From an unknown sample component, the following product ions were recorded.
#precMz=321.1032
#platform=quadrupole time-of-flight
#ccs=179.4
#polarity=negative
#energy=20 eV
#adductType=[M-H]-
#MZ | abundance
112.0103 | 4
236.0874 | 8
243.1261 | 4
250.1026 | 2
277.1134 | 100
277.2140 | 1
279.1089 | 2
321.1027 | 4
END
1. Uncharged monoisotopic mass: 322.1100
2. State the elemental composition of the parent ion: C14H17N4O3S-
3. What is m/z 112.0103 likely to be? C4H4N2S-
4. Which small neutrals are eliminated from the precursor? CO2 (carbon dioxide) to 277.1134
5. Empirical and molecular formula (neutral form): C14H18N4O3S
6. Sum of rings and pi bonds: 8
7. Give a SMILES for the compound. CCn1cc(C(=O)NCc2nc(C(=O)O)cs2)c(C(C)C)n1
